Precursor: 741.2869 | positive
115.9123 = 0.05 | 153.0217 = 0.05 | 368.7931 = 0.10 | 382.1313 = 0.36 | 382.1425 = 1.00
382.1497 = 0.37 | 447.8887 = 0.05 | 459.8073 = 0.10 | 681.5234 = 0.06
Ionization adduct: [2M+Na]+. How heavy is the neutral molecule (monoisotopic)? 359.1481. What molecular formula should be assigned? C18H21N3O5. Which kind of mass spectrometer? Bruker timsTOF Pro 2. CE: 40 eV. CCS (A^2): 243.1.
